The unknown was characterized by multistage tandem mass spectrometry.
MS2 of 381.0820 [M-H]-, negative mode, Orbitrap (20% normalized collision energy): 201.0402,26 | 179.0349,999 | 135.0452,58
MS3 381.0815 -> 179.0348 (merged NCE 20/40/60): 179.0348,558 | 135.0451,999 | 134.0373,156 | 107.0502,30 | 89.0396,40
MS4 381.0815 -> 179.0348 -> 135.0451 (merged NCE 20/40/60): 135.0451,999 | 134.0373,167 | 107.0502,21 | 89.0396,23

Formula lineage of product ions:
C17H17O10- -(C8H10O6)-> C9H7O4- -(CO2)-> C8H7O2-
{"formula": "C17H18O10", "class": "Hydroxycinnamic acids and derivatives", "smiles": "O=C(C=Cc1ccc(O)c(O)c1)OC1C(O)C=C(C(=O)O)OC1C(O)CO"}
